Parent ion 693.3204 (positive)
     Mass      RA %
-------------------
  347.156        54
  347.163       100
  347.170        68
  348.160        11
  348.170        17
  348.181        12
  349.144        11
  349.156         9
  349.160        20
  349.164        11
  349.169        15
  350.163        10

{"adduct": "[2M+H]+", "neutral_mass": "346.1560", "formula": "C18H23ClN4O", "instrument": "Bruker timsTOF Pro 2", "collision_energy": "20 eV", "ccs": "263.1"}
